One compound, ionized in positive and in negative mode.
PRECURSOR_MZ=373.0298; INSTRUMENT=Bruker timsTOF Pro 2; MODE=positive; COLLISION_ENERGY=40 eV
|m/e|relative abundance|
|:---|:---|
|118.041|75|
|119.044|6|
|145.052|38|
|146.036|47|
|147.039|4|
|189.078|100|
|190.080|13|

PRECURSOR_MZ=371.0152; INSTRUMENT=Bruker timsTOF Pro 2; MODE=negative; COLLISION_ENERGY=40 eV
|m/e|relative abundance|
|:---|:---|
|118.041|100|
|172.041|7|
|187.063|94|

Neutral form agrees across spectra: 372.0225 from 373.0298 as [M+H]+, 372.0225 from 371.0152 as [M-H]-.
{"formula": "C16H13BrN4O2", "fragments": "from the [M+H]+ precursor, 189.078 C9H9N4O+, 146.036 C7H4N3O+, 145.052 C7H5N4+, 118.041 C6H4N3+", "smiles": "O=C(c1ccc2nc[nH]c2n1)N1CCOc2ccc(Br)cc2C1"}
